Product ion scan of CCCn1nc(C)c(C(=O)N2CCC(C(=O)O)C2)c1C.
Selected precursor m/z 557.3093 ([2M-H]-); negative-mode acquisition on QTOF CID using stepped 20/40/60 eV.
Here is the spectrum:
278.152 1.00 (C14H20N3O3-); 234.161 0.24 (C13H20N3O-); 180.114 0.06 (C9H14N3O-); 137.108 0.06 (C8H13N2-)
